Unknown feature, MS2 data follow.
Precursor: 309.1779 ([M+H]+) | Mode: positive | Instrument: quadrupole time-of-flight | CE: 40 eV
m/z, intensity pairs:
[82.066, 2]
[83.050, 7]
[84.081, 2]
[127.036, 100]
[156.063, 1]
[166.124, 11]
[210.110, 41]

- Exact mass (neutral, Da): 308.1700
- Ion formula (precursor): C17H23F2N2O+
- Exercise: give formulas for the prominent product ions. 210.110 C12H14F2N+, 166.124 C10H16NO+, 127.036 C7H5F2+, 83.050 C5H7O+
- Fragment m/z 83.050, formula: C5H7O+
- Product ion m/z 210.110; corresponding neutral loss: C5H9NO
- Formula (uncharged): C17H22F2N2O
- Count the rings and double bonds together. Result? 7
- Functional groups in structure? amide; tertiary amine; benzene ring; piperidine; aryl fluoride
- Identify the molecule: N-{1-[(2,6-difluorophenyl)methyl]piperidin-3-yl}-1-methylcyclopropane-1-carboxamide
- Write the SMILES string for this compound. c1(F)cccc(F)c1CN1CCCC(NC(=O)C2(C)CC2)C1
